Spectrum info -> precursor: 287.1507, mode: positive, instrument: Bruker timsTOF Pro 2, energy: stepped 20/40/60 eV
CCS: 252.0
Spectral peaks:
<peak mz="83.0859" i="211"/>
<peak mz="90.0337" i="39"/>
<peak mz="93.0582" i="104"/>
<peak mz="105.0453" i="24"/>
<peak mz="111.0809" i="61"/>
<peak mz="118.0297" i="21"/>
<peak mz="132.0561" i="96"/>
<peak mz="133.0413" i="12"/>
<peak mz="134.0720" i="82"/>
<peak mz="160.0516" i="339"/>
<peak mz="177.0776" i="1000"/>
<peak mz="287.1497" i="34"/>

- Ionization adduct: [M+H]+
- Identify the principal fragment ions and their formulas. 177.0776 C8H9N4O+; 160.0516 C8H6N3O+; 83.0859 C6H11+
- Determine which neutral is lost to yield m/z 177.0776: C7H10O
- Molecular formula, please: C15H18N4O2
- Present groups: urea; benzene ring
- Give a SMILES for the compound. NC(=O)Nc1ccc(-c2noc(CC3CCCC3)n2)cc1
